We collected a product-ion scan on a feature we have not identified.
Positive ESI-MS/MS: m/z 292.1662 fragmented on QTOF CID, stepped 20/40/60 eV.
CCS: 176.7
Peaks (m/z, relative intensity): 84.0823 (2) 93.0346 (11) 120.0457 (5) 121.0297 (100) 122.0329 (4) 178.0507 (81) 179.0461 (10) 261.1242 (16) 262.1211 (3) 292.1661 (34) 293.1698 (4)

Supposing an [M+H]+ ion, M works out to 292.1662 - 1.0073 = 291.1589 Da.
Against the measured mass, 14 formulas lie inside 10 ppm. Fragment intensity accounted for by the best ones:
C8H21N9OS -0.2 ppm, 94%
C15H21N3O3 +2.2 ppm, 96%
C10H22ClN7O +5.1 ppm, 89%
Most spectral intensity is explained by C15H21N3O3; it sits at +2.2 ppm with RDBE 7.
The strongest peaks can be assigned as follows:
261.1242 C14H17N2O3+, loss of methylamine (CH5N)
178.0507 C9H8NO3+, loss of C6H14N2
121.0297 C7H5O2+, loss of C8H17N3O
120.0457 C7H6NO+, loss of C8H16N2O2
93.0346 C6H5O+, loss of C9H17N3O2
Substructure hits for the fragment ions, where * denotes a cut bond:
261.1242 *C1CCCN(C(=O)c2ccc(OCC(N)=O)cc2)C1
178.0507 *C(=O)c1ccc(OCC(N)=O)cc1
121.0297 *Oc1ccc(C(*)=O)cc1
93.0346 *Oc1ccc(*)cc1
Formula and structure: C15H21N3O3; c1cc(OCC(N)=O)ccc1C(=O)N1CCCC(NC)C1
Stereochemistry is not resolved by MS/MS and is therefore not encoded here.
